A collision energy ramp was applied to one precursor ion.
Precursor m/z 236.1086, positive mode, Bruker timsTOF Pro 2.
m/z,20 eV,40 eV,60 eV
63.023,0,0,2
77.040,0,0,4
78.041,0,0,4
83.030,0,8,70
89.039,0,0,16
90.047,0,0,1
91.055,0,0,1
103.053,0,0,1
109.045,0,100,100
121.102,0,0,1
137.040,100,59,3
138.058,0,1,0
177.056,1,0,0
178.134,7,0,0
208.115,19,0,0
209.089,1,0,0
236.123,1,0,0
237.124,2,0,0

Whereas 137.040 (C8H6FO+) is the most intense fragment under gentle conditions, 109.045 (C7H6F+) prevails under harsh ones.
ADDUCT: [M+H-NH3]+
FORMULA: C13H17FN2O2
SMILES: Cc1cc(F)cc(C(=O)NC(C(N)=O)C(C)C)c1
NAME: 2-[(3-fluoro-5-methylphenyl)formamido]-3-methylbutanamide
